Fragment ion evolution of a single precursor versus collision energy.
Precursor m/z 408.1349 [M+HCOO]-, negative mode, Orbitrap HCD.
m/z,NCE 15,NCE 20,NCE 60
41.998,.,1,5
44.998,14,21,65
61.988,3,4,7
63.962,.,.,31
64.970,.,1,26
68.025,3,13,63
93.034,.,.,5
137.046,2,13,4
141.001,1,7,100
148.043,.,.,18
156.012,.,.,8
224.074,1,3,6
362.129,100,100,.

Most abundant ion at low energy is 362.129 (C16H20N5O3S-); at high energy it is 141.001 (C6H5O2S-).
Annotate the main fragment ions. 362.129 C16H20N5O3S-, 148.043 C5H10NO2S-, 141.001 C6H5O2S-, 68.025 C2H2N3-, 64.970 HO2S-, 63.962 O2S-
Based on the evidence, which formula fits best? C16H21N5O3S
Resolved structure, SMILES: O=C(NCCn1cncn1)c1ccccc1S(=O)(=O)N1CCCCC1
